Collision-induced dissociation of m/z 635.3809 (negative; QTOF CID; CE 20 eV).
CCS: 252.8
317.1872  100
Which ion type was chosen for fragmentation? [2M-H]-
So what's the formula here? C18H26N2O3
Annotate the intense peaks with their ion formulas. 317.1872 C18H25N2O3-
